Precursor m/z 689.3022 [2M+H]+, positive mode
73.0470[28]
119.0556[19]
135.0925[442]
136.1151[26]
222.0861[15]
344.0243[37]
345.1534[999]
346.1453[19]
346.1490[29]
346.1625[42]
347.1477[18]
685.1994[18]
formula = C15H19F3N4O2
fragments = 345.1534 C15H20F3N4O2+
rdbe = 7
groups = amide; lactam; pyrazole; trifluoromethyl
smiles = Cn1ncc2c1CCCC2NC(=O)C1CC(=O)N(CC(F)(F)F)C1
name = N-(1-methyl-4,5,6,7-tetrahydro-1H-indazol-4-yl)-5-oxo-1-(2,2,2-trifluoroethyl)pyrrolidine-3-carboxamide
instrument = Bruker timsTOF Pro 2
collision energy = 20/40/60 eV combined
ccs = 236.8
